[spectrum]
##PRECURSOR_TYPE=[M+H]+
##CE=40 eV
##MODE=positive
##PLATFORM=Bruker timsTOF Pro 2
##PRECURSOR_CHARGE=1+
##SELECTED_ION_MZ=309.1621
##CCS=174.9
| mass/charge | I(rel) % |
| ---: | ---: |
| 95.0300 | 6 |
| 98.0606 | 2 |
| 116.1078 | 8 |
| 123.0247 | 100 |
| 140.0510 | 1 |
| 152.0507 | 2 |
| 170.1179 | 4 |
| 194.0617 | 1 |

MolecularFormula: C16H21FN2O3. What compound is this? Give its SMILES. O=C(CCNC(=O)c1ccc(F)cc1)N1CCOCCC1C.
